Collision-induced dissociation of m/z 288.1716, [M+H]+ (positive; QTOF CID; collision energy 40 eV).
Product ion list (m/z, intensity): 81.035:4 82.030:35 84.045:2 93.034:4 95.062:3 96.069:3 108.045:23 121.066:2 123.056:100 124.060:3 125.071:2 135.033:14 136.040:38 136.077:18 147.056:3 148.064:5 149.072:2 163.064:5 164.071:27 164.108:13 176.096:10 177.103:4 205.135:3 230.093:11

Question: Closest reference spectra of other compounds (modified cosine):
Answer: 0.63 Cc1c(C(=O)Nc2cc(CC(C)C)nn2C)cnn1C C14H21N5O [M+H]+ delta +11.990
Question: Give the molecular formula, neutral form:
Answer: C16H21N3O2
Question: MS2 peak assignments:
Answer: 230.093 C12H12N3O2+, 164.108 C10H14NO+, 164.071 C9H10NO2+, 163.064 C9H9NO2+, 148.064 C8H8N2O+, 136.077 C8H10NO+, 123.056 C6H7N2O+, 108.045 C6H6NO+
Question: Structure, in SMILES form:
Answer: CCOc1ccc(N(CC)C(=O)c2cn(C)nc2C)cc1
Question: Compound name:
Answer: N-(4-ethoxyphenyl)-N-ethyl-1,3-dimethyl-1H-pyrazole-4-carboxamide
